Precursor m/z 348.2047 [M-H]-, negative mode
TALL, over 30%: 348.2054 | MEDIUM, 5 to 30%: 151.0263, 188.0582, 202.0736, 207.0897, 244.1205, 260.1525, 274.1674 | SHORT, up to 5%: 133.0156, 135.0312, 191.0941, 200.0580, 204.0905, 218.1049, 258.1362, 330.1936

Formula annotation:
C17H27N5O3
Anyone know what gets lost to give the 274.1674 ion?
C3H6O2
Degree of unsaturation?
7
Groups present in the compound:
methoxy; morpholine; pyrazole; pyrimidine
Please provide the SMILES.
CC(C)(C)n1ncc2c(=O)[nH]c(N3CC(COC)OC(C)(C)C3)nc21
Instrument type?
Bruker timsTOF Pro 2
CE:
20/40/60 eV combined
CCS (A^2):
191.5
